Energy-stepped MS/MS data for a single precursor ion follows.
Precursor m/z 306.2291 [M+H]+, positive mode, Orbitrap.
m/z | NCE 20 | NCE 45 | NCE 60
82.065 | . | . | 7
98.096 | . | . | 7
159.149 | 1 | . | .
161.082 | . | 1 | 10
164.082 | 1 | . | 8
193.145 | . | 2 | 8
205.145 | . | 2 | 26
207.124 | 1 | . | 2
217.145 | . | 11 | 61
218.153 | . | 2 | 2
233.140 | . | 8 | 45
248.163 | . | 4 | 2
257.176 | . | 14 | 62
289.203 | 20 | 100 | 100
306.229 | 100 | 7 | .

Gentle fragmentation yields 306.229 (C16H28N5O+) as the main ion, while stronger fragmentation makes 289.203 (C16H25N4O+) the main ion.
Q: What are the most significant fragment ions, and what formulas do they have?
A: 289.203 C16H25N4O+; 257.176 C15H21N4+; 233.140 C12H17N4O+; 217.145 C12H17N4+; 205.145 C11H17N4+; 161.082 C8H9N4+
Q: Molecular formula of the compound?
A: C16H27N5O
Q: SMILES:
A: COC1CC(CN)N(c2cc(N3CCC(C)CC3)ncn2)C1
